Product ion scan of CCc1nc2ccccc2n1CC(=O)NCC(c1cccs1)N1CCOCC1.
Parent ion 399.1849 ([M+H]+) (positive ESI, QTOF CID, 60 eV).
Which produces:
159.092 100 [C10H11N2+]
147.092 65 [C9H11N2+]
123.025 23 [C7H7S+]
97.011 17 [C5H5S+]
132.068 14 [C8H8N2+]
131.061 11 [C8H7N2+]
138.037 10 [C7H8NS+]
137.006 10 [C7H5OS+]
124.023 10 [C6H6NS+]
109.011 9 [C6H5S+]
79.055 8
187.087 8 [C11H11N2O+]
145.076 7 [C9H9N2+]
80.050 6 [C5H6N+]
119.061 6 [C7H7N2+]
111.027 6 [C6H7S+]
